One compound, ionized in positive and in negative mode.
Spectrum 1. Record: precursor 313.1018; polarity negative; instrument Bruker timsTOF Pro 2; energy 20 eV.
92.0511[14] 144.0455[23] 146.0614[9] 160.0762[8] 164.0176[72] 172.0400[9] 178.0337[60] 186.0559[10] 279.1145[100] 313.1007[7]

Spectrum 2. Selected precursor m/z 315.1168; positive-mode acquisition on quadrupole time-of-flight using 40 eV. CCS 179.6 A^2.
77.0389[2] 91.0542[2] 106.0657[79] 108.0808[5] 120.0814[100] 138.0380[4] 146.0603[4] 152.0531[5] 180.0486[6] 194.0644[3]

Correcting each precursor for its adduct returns 314.1091 from 313.1018 as [M-H]-; 314.1095 from 315.1168 as [M+H]+.
formula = C17H18N2O2S
fragments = from the [M+H]+ precursor, 180.0486 C9H10NOS+, 152.0531 C8H10NS+, 120.0814 C8H10N+, 108.0808 C7H10N+, 106.0657 C7H8N+
smiles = Cc1ccc(NC(=O)CSCC(=O)Nc2ccccc2)cc1
